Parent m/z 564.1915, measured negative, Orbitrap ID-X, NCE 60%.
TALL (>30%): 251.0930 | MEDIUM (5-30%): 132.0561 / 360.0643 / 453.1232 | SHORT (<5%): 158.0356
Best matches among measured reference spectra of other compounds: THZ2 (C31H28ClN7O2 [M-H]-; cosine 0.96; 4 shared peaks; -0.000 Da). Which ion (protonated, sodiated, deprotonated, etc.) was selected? [M-H]-. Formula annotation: C31H28ClN7O2. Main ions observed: 453.1232 C25H18ClN6O-. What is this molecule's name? THZ1. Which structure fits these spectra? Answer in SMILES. CN(C)CC=CC(=O)Nc1ccc(C(=O)Nc2cccc(Nc3ncc(Cl)c(-c4c[nH]c5ccccc45)n3)c2)cc1.
